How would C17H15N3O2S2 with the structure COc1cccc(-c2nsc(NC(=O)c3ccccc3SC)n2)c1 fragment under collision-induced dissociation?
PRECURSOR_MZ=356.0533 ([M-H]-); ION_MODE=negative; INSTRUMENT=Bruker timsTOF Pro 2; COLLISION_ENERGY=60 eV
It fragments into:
strong (>30%): 176.005 [C8H4N2OS-]
medium (5-30%): 132.999 [C7H3NS-] 145.041 148.010 [C7H4N2S-] 191.029 [C9H7N2OS-]
weak (<5%): 149.008 [C8H5OS-] 173.017 [C9H5N2S-]
CCS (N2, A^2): 188.9
